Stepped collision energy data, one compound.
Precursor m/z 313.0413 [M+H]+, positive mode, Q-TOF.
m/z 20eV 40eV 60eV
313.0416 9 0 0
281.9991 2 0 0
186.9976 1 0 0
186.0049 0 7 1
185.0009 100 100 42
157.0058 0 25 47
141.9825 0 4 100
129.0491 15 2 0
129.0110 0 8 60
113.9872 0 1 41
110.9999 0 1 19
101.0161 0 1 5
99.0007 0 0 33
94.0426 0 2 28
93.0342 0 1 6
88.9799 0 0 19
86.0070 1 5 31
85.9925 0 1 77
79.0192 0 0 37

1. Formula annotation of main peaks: 157.0058 C7H6ClO2+; 129.0491 C5H9N2S+; 113.9872 C5H3ClO+; 110.9999 C6H4Cl+; 86.0070 C3H4NS+
2. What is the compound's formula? C13H13ClN2O3S
3. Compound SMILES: C(c1nccs1)N(C)C(=O)c1cc(Cl)c(O)c(OC)c1
